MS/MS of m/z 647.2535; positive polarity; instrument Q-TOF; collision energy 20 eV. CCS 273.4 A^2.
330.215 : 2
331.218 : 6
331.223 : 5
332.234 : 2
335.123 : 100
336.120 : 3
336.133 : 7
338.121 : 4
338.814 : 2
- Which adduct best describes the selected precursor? [2M+Na]+
- Calculate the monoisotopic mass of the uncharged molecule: 312.1335
- What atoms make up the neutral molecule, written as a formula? C15H16N6O2
- Formula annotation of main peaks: 335.123 C15H16N6NaO2+
